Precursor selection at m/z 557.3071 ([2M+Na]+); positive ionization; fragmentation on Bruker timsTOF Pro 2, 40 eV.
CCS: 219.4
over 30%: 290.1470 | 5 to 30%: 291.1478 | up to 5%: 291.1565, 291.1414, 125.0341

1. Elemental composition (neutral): C13H21N3O3
2. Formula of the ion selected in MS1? C26H42N6NaO6+
3. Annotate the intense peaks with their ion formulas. 290.1470 C13H21N3NaO3+
4. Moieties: amide, lactam
5. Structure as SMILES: N1CCN(C(=O)CN2CCCCC2=O)C(C)CC1=O
